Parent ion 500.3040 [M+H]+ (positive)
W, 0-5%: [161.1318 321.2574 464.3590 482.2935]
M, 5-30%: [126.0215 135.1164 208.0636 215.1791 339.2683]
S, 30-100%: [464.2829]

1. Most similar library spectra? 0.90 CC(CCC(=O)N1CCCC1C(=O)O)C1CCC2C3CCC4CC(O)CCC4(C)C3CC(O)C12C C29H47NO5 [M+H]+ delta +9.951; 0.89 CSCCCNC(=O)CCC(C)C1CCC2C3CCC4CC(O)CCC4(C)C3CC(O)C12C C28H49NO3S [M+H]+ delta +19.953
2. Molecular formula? C26H45NO6S
3. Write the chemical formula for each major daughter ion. 464.2829 C26H42NO4S+; 339.2683 C24H35O+; 126.0215 C2H8NO3S+
4. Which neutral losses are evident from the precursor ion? H4O2 (two waters) to 464.2829
5. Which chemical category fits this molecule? Lipids and lipid-like molecules > Steroids and steroid derivatives > Bile acids, alcohols and derivatives
6. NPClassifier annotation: Terpenoids > Steroids
7. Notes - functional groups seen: amide, alcohol, sulfonic acid, steroid-type tetracycle
8. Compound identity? Taurodeoxycholic acid
9. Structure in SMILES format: CC(CCC(=O)NCCS(=O)(=O)O)C1CCC2C3CCC4CC(O)CCC4(C)C3CC(O)C12C
10. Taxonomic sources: Homo sapiens
11. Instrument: Orbitrap ID-X
12. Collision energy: 20% (normalized)
